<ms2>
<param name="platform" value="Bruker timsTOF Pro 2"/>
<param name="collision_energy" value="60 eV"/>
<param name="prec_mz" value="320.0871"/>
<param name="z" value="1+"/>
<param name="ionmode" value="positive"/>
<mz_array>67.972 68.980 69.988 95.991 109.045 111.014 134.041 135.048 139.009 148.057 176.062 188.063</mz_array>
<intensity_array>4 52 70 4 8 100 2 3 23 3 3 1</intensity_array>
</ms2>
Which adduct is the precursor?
[M+H]+
State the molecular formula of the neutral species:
C15H14FN3O2S
Groups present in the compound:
methoxy; benzene ring; thiazole; aryl fluoride
Connectivity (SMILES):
c1cc(F)c(C)cc1-c1noc(-c2sc(COC)nc2C)n1
Identity:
3-(4-fluoro-3-methylphenyl)-5-[2-(methoxymethyl)-4-methyl-1,3-thiazol-5-yl]-1,2,4-oxadiazole
